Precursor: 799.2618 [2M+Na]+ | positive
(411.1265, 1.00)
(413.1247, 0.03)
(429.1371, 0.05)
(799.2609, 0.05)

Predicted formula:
C22H20N4OS
Instrument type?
Bruker timsTOF Pro 2
Which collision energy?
20 eV
CCS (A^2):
280.6
